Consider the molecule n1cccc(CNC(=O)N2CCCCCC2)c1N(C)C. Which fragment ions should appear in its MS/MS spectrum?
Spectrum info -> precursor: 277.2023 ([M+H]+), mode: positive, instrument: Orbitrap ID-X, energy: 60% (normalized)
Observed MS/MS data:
55.054	20
65.038	7
83.085	5
92.049	13
98.097	10
108.068	4
108.081	5
110.060	72
118.065	4
123.092	34
126.091	8
135.092	100
